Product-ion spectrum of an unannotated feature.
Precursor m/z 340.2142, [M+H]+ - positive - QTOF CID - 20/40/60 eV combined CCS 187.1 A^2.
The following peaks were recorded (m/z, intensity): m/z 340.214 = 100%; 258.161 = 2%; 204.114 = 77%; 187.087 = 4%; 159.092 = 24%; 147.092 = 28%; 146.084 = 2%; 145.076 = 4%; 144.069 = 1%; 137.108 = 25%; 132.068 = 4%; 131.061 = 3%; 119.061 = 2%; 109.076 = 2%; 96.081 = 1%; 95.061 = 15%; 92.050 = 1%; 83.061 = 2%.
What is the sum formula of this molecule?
C19H25N5O
In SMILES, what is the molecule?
CCc1nc2ccccc2n1CC(=O)NC(c1cnn(C)c1)C(C)C
